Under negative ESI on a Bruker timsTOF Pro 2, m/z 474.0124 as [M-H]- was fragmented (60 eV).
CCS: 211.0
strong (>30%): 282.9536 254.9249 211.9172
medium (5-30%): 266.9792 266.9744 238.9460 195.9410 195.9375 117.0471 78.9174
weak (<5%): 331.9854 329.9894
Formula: C20H18BrN3O4S
Smiles: CCn1c(SC(C)C(=O)Nc2ccc3c(c2)OCO3)nc2ccc(Br)cc2c1=O
Name: N-(1,3-dioxaindan-5-yl)-2-[(6-bromo-3-ethyl-4-oxo-3,4-dihydroquinazolin-2-yl)sulfanyl]propanamide
